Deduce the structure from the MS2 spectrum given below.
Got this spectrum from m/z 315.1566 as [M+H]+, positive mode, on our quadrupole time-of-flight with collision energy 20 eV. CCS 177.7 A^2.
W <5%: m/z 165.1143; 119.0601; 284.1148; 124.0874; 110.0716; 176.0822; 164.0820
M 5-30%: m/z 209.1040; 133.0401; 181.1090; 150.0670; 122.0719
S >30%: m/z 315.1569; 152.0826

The [M+H]+ assignment implies a neutral mass of 315.1566 - 1.0073 = 314.1493 Da.
36 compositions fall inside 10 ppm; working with C15H18N6O2 (+0.6 ppm; RDBE 10).
Product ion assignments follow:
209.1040 C9H13N4O2+, loss of C6H6N2
181.1090 C8H13N4O+, loss of C7H6N2O
165.1143 C8H13N4+, loss of C7H6N2O2
152.0826 C7H10N3O+, loss of C8H9N3O
150.0670 C7H8N3O+, loss of C8H11N3O
133.0401 C7H5N2O+, loss of C8H14N4O
122.0719 C6H8N3+, loss of C9H11N3O2
Possible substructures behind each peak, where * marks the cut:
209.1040 *C(=O)N(C)CC1OCCC1c1ncn[nH]1
181.1090 *N(C)CC1OCCC1c1ncn[nH]1
152.0826 *CC1OCCC1c1ncn[nH]1
150.0670 *CC1OCCC1c1ncn[nH]1
All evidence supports C15H18N6O2 with the connectivity CN(CC1OCCC1c1ncn[nH]1)C(=O)c1ccc(C#N)n1C.
